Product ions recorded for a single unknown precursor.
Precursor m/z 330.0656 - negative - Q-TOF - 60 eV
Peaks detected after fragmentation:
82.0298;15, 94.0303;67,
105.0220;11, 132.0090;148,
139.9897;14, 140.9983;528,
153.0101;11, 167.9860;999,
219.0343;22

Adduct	[M-H]-
Neutral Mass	331.0724
Formula	C16H14ClN3O3
Groups	amide; lactam; benzene ring; pyridine; aryl chloride
Smiles	O=C1CCC(C(=O)Nc2ccc(Oc3ccncc3)c(Cl)c2)N1
Name	(2R)-N-[3-chloro-4-(pyridin-4-yloxy)phenyl]-5-oxopyrrolidine-2-carboxamide
